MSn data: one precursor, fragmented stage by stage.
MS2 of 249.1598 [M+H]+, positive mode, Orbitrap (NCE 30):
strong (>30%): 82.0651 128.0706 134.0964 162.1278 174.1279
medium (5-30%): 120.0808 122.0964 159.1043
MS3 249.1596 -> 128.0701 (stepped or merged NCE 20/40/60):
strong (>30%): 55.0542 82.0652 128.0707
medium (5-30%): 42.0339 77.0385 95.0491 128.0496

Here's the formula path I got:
C14H21N2O2+ -(C8H11N)-> C6H10NO2+
{"formula": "C14H20N2O2", "smiles": "CCC1CN(C)c2ccccc2CN1CC(=O)O"}
